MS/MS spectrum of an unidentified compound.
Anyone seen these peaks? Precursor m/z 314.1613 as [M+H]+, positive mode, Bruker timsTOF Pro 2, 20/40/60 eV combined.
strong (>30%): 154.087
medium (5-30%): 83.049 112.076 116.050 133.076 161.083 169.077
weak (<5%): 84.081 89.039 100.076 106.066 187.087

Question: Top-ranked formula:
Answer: C16H19N5O2
Question: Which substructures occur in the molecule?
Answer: amide, benzene ring
Question: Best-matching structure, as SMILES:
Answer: n1nccn1-c1ccccc1NC(=O)CCNC(=O)C1CCC1
